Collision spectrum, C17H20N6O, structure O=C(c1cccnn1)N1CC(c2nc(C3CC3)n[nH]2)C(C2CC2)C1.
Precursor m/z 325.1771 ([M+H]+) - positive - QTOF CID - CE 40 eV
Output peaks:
1) 190.1343 | 1.00
2) 148.0875 | 0.27
3) 107.0245 | 0.25
4) 136.0877 | 0.25
5) 136.0512 | 0.24
6) 110.0718 | 0.19
7) 174.1027 | 0.16
8) 136.0764 | 0.15
9) 202.1341 | 0.14
10) 160.0875 | 0.13
11) 122.0719 | 0.12
12) 162.1026 | 0.11
13) 79.0291 | 0.10
14) 81.0449 | 0.09
15) 123.0792 | 0.08
